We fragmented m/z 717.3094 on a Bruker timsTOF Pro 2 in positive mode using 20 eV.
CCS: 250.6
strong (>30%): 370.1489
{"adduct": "[2M+Na]+", "formula": "C16H21N5O4"}
